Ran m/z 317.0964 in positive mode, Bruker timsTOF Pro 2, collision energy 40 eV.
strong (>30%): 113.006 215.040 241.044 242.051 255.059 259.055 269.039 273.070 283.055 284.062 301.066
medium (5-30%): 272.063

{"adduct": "[M+H]+", "formula": "C16H16N2O3S", "precursor_ion": "C16H17N2O3S+", "smiles": "COc1cccc(-c2nc(-c3c(C)noc3C)cs2)c1OC"}
